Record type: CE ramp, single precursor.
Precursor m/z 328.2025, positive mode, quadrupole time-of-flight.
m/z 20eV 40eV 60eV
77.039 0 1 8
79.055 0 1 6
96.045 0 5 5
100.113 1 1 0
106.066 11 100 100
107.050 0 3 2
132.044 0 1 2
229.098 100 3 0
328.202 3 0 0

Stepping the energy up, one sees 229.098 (C13H13N2O2+) lose its lead to 106.066 (C7H8N+).
How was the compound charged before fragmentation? [M+H]+
Major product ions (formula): 229.098 C13H13N2O2+, 106.066 C7H8N+
What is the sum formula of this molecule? C19H25N3O2
Structure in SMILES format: Cc1cc(CC(=O)Nc2ccc(CN3CCCC(C)C3)cc2)no1
